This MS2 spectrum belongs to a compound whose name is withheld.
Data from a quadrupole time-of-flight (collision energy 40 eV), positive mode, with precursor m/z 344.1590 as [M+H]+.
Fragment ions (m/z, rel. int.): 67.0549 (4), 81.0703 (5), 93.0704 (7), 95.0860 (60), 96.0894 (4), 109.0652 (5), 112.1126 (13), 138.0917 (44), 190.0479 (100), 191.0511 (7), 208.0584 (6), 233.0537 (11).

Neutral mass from [M+H]+: 344.1590 - 1.0073 = 343.1517 Da.
formula_candidates=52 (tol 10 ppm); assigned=C16H20F3N3O2; error=+2.8 ppm; rdbe=7
Candidate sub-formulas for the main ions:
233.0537 C9H8F3N2O2+, loss of C7H13N
190.0479 C8H7F3NO+, loss of C8H14N2O
138.0917 C8H12NO+, loss of C8H9F3N2O
112.1126 C7H14N+, loss of C9H7F3N2O2
95.0860 C7H11+, loss of C9H10F3N3O2
Taken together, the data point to rac-(3aR,6aR)-N-{[6-(2,2,2-trifluoroethoxy)pyridin-2-yl]methyl}-octahydrocyclopenta[b]pyrrole-1-carboxamide (C16H20F3N3O2; c1cc(CNC(=O)N2CCC3CCCC32)nc(OCC(F)(F)F)c1).
